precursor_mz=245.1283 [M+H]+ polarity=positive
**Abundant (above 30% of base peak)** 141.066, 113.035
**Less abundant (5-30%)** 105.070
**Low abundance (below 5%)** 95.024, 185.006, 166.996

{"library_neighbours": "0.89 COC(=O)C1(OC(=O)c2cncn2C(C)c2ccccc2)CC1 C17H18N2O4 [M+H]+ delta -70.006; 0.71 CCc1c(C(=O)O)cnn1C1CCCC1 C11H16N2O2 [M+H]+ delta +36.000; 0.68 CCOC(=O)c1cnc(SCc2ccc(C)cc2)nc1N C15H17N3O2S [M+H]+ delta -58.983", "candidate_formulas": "C14H16N2O2 (-0.6 ppm), C6H18ClFN6O (-1.8 ppm), C11H20ClF3 (+1.9 ppm), C9H17ClN6 (+2.9 ppm), C7H16N8S (-3.4 ppm); 7 CHNOPSFCl formulas within 5 ppm", "formula": "C14H16N2O2", "precursor_ion": "C14H17N2O2+", "class": "Organoheterocyclic compounds > Azoles > Imidazoles", "groups": "ester; benzene ring; imidazole", "smiles": "CCOC(=O)c1cncn1C(C)c1ccccc1", "name": "Etomidate", "instrument": "Orbitrap ID-X", "collision_energy": "NCE 20%"}
